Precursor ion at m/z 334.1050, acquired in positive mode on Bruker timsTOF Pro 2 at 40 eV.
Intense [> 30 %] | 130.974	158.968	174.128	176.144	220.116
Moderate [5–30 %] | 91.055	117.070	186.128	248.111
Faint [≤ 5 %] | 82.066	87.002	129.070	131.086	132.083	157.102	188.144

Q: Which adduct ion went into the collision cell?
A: [M+H]+
Q: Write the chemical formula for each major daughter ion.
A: 248.111 C14H18NOS+; 220.116 C13H18NS+; 186.128 C13H16N+; 176.144 C12H18N+; 174.128 C12H16N+; 158.968 C4H3N2OS2+; 130.974 C3H3N2S2+; 91.055 C7H7+
Q: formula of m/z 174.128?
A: C12H16N+
Q: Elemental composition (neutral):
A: C16H19N3OS2
Q: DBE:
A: 9
Q: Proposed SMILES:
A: O=C(CSc1nncs1)N1CCC(Cc2ccccc2)CC1
